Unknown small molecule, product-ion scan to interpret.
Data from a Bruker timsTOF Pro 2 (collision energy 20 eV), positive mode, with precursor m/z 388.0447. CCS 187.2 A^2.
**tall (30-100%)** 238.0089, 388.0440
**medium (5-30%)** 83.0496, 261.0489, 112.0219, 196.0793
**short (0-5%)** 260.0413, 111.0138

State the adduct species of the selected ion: [M+H]+. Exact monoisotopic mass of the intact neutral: 387.0366. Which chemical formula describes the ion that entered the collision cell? C16H19ClNO4S2+. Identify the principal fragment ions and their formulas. 260.0413 C10H14NO3S2+, 238.0089 C11H9ClNOS+, 112.0219 C5H6NS+, 83.0496 C5H7O+. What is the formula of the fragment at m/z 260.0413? C10H14NO3S2+. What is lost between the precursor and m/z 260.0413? C6H5ClO. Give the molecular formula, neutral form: C16H18ClNO4S2. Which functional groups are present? benzene ring, thiazole, aryl chloride. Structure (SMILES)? O=S(=O)(Cc1csc(COc2ccc(Cl)cc2)n1)CC1CCOC1.
